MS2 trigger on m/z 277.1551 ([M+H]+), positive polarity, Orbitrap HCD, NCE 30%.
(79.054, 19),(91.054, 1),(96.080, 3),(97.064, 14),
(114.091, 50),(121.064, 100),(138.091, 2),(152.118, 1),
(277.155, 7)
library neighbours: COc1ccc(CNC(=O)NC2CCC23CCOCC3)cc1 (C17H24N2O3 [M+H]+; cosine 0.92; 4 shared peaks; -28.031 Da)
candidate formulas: C8H20N8OS (-0.9 ppm), C15H20N2O3 (+1.6 ppm), C12H21FN2O4 (-2.6 ppm), C10H21ClN6O (+4.7 ppm); 6 CHNOPSFCl formulas within 5 ppm
formula: C15H20N2O3
precursor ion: C15H21N2O3+
smiles: COc1cccc(CNC(=O)NC2CC3CCC2O3)c1
